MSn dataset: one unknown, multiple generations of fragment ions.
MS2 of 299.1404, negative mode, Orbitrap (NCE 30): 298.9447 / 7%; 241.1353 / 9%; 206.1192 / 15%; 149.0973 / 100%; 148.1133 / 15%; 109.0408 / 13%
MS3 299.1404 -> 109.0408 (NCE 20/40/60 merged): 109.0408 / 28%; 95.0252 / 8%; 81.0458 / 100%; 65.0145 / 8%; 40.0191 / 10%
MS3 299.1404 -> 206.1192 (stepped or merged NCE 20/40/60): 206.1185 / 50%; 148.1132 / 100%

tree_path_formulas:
C17H19N2O3- -(C12H14O2)-> C5H5N2O-
C17H19N2O3- -(C5H3NO)-> C12H16NO2-
Adduct: [M-H]-
Formula: C17H20N2O3
Smiles: CCCCc1ccc(OCC(=O)NN=Cc2ccco2)cc1
